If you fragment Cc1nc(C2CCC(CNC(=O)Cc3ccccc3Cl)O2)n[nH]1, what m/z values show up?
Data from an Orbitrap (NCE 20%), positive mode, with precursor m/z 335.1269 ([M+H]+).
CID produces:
strong (>30%): 335.1266 183.1240 166.0974
medium (5-30%): 148.0868 317.1162 165.1135
weak (<5%): 136.0868
